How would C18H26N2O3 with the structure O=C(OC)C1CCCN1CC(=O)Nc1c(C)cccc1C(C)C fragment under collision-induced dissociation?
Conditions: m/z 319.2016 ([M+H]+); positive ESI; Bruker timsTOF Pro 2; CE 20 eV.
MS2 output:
142.087:999 C7H12NO2+
319.202:378 C18H27N2O3+
259.181:367 C16H23N2O+
114.092:101 C6H12NO+
CCS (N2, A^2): 178.1
